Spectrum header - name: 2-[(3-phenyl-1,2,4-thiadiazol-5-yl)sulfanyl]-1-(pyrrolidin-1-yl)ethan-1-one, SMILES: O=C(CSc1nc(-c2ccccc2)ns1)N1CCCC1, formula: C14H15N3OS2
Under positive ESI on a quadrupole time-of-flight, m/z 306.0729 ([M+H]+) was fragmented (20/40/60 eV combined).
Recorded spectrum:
72.081|25(C4H10N+) 76.951|13 84.081|30(C5H10N+) 98.061|13(C5H8NO+) 103.963|48 104.050|20 116.053|28(C5H10NS+) 144.048|29(C6H10NOS+) 163.033|15(C8H7N2S+) 207.005|16(C9H7N2S2+)
235.000|100(C10H7N2OS2+) 306.073|43(C14H16N3OS2+)
CCS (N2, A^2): 168.5
